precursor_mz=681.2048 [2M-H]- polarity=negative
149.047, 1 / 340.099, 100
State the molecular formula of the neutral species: C15H15N7OS. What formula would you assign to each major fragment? 340.099 C15H14N7OS-. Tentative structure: CCc1nc(NCCc2nnc3c(=O)[nH]ccn23)c2ccsc2n1. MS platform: Bruker timsTOF Pro 2. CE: 20 eV. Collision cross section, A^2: 265.4.
